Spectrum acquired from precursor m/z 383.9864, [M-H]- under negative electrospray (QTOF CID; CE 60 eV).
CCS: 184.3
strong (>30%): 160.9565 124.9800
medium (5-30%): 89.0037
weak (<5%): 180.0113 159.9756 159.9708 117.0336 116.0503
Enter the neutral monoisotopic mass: 384.9942. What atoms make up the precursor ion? C16H12Cl2NO4S-. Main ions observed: 160.9565 C6H3Cl2O-, 124.9800 C6H2ClO-, 89.0037 C6HO-. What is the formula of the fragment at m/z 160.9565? C6H3Cl2O-. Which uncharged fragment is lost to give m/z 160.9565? C10H9NO3S. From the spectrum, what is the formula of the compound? C16H13Cl2NO4S. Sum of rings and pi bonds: 10. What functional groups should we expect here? amide, sulfone, benzene ring, aryl chloride. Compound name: 2-(2,4-dichlorophenoxy)-N-(1,1-dioxo-2,3-dihydro-1lambda6-benzothiophen-3-yl)acetamide. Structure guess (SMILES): O=C(COc1ccc(Cl)cc1Cl)NC1CS(=O)(=O)c2ccccc21.
